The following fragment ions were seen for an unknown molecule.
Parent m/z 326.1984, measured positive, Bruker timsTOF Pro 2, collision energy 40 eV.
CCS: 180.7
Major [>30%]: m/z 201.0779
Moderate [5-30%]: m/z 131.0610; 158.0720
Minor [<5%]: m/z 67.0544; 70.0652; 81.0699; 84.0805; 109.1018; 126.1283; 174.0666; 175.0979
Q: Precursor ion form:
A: [M+H]+
Q: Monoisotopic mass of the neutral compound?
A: 325.1903
Q: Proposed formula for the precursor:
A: C18H24N5O+
Q: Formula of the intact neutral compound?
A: C18H23N5O
Q: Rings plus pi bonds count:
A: 10
Q: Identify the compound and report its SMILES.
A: O=C(NCc1cccc(-n2cncn2)c1)NCC(C1CC1)C1CC1
Q: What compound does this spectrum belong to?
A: 3-(2,2-dicyclopropylethyl)-1-{[3-(1H-1,2,4-triazol-1-yl)phenyl]methyl}urea
